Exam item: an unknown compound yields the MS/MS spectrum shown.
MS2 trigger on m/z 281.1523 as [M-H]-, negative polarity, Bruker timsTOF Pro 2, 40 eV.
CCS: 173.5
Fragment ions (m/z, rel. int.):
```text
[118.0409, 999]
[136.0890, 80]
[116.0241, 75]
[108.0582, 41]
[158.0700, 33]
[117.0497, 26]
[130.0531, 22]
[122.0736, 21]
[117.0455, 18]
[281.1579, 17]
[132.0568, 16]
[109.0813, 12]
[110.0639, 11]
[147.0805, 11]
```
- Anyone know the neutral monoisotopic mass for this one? 282.1593
- Which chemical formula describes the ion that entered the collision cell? C15H17N6-
- Annotated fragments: 136.0890 C7H10N3-, 118.0409 C6H4N3-, 116.0241 C6H2N3-, 108.0582 C5H6N3-
- formula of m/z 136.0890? C7H10N3-
- Which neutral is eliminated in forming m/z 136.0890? C8H7N3
- Which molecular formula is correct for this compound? C15H18N6
- rdbe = 10
- Groups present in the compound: nitrile, pyridine
- Deduced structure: CC(C)c1nnc2n1CC(Nc1ncccc1C#N)CC2
